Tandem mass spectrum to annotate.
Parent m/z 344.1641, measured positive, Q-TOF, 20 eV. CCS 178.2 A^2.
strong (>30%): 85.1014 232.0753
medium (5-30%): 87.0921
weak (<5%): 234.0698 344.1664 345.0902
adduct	[M+H]+
neutral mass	343.1566
precursor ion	C15H26N3O4S+
fragments	232.0753 C8H14N3O3S+; 87.0921 C4H11N2+; 85.1014 C6H13+
formula	C15H25N3O4S
rdbe	5
groups	amide, sulfonamide, piperazine
smiles	CC(C)C(C)(C)C(=O)N1CCN(S(=O)(=O)Cc2ccon2)CC1
name	2,2,3-trimethyl-1-{4-[(1,2-oxazol-3-yl)methanesulfonyl]piperazin-1-yl}butan-1-one
